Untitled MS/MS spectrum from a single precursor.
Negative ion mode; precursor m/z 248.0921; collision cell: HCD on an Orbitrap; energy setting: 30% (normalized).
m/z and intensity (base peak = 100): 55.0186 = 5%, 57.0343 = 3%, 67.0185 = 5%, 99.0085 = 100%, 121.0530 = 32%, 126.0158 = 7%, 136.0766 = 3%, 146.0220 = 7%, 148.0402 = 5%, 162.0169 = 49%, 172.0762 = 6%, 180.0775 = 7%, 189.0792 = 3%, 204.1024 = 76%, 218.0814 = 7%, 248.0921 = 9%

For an [M-H]- ion, the uncharged species has mass 248.0921 + 1.0073 = 249.0994 Da.
5 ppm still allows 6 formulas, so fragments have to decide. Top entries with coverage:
C8H16ClN5O2 +0.5 ppm, 20%
C7H16N5O3P +1.2 ppm, 56%
C11H17F2NOS -2.1 ppm, 51%
C13H15NO4 -2.9 ppm, 78%
Looks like C13H15NO4 is the answer: fragments fit, -2.9 ppm, RDBE 7.
Fragment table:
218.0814 C12H12NO3-, loss of formaldehyde (CH2O)
204.1024 C12H14NO2-, loss of carbon dioxide (CO2)
172.0762 C11H10NO-, loss of C2H4O3
148.0402 C8H6NO2-, loss of C5H8O2
121.0530 C7H7NO-, loss of C6H7O3
99.0085 C4H3O3-, loss of C9H11NO
55.0186 C3H3O-, loss of C10H11NO3
Give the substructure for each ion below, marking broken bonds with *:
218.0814 *c1ccc(C)cc1N1CC(C(=O)O)CC1=O
204.1024 *C1CC(=O)N(c2cc(C)ccc2OC)C1
172.0762 *c1ccc(C)cc1N1CC(*)CC1=O
99.0085 *C(=O)CC(*)C(=O)O
We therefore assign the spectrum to COc1ccc(C)cc1N1CC(C(=O)O)CC1=O, a compound of formula C13H15NO4.
